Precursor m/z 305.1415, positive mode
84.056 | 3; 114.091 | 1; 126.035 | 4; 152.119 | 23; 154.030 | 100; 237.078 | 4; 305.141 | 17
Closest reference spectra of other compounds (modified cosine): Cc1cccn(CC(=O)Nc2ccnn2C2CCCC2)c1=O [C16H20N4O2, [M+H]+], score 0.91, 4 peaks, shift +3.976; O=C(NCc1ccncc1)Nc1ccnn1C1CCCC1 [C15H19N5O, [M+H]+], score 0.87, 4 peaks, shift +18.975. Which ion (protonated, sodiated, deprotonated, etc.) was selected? [M+H]+. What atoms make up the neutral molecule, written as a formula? C15H17FN4O2. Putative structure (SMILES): O=C(Cn1cc(F)ccc1=O)Nc1ccnn1C1CCCC1. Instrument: Bruker timsTOF Pro 2. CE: 20 eV. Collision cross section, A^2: 168.7.
